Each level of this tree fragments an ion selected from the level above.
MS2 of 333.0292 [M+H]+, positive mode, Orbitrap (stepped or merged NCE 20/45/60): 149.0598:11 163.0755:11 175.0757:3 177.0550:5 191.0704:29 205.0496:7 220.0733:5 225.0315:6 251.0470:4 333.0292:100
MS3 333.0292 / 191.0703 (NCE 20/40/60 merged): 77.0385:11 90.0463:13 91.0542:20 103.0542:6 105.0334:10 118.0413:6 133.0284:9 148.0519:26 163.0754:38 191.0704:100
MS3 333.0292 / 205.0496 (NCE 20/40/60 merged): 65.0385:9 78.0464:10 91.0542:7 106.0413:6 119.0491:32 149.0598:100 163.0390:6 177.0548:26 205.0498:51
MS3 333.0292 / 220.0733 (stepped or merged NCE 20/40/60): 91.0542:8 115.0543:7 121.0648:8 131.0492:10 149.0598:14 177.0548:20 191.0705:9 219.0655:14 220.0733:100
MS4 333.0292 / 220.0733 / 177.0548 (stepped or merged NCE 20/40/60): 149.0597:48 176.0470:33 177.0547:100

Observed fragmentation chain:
C14H15Cl2O5+, minus C3H4Cl2O2 gives C11H11O3+
C14H15Cl2O5+, minus C3H6Cl2O gives C11H9O4+
C14H15Cl2O5+, minus C2H3Cl2O gives C12H12O4+, minus C2H3O gives C10H9O3+
Which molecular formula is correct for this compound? C14H14Cl2O5. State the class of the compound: Isocoumarins and derivatives. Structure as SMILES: COc1cc(OC)c2c(=O)oc(CC(O)C(Cl)Cl)cc2c1. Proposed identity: 3-(3,3-dichloro-2-hydroxypropyl)-6,8-dimethoxyisochromen-1-one.
